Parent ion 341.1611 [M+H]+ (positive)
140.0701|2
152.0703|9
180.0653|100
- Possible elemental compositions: C18H20N4O3 (+0.8 ppm), C11H20N10OS (-1.2 ppm), C18H28O2S2 (+2.2 ppm); 25 CHNOPSFCl formulas within 5 ppm
- Composition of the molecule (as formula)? C18H20N4O3
- Substructures: amide; methoxy; benzene ring; pyridine; imidazole
- Top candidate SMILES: COc1cn(CC(=O)NCCc2nc3ccccc3[nH]2)c(C)cc1=O
- Can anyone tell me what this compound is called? EiM08-43218
- Instrument: Orbitrap ID-X
- Collision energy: NCE 30
